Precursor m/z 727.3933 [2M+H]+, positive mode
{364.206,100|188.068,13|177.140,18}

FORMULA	C22H25N3O2
FRAGMENTS	177.140 C11H17N2+
SMILES	O=C1CCc2ccccc2N1CC(=O)N1CCCCCC1c1ccncc1
INSTRUMENT	Bruker timsTOF Pro 2
COLLISION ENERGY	40 eV
CCS	265.7
